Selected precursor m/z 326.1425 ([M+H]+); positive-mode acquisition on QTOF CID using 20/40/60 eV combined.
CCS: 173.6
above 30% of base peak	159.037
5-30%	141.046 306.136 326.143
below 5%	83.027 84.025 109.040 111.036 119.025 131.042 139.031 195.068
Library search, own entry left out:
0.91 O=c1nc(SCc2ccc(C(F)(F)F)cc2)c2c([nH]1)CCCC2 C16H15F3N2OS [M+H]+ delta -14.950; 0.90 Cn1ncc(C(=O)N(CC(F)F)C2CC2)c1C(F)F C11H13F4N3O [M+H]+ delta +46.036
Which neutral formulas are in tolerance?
C14H17F2N5O2 (+0.6 ppm), C11H21ClF5N3 (+2.5 ppm), C17H16FN5O (+4.1 ppm); 38 CHNOPSFCl formulas within 10 ppm
Predicted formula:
C14H17F2N5O2
NEUTRAL_LOSSES:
FH (hydrogen fluoride) to 306.136
In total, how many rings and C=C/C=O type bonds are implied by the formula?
8
Propose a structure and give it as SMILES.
Cc1noc(C2CCN(C(=O)c3cnn(C)c3C(F)F)CC2)n1
